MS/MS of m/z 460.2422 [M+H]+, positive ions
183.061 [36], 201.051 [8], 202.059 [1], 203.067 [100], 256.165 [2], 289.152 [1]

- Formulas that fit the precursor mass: C23H28F3N7 (-2.0 ppm), C25H31F2N3O3 (+3.4 ppm), C13H31F6N9S (+4.8 ppm); 64 CHNOPSFCl formulas within 5 ppm
- Chemical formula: C25H31F2N3O3
- Parent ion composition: C25H32F2N3O3+
- Which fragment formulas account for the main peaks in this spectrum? 203.067 C13H9F2+, 201.051 C13H7F2+, 183.061 C13H8F+
- What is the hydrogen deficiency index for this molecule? 11
- Proposed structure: CCC(C)C(NC(=O)N1CCN(C(c2ccc(F)cc2)c2ccc(F)cc2)CC1)C(=O)OC
- Give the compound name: C25H31F2N3O3
- Instrument: Orbitrap ID-X
- Collision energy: merged NCE 15/20/60
